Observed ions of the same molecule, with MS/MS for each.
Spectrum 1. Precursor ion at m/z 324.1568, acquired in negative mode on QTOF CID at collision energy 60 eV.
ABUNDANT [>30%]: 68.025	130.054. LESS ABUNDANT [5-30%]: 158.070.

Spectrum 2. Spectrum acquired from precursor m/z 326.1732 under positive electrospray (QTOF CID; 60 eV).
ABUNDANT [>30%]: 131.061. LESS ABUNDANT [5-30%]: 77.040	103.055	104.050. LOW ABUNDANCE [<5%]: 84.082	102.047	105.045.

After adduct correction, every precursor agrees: 325.1641 from 324.1568 as [M-H]-, 325.1659 from 326.1732 as [M+H]+.
FORMULA	C16H19N7O
FRAGMENTS	from the [M+H]+ precursor, 131.061 C8H7N2+, 77.040 C6H5+
SMILES	NC(=O)c1ncn(C2CCCN(Cc3cccc4cn[nH]c34)C2)n1
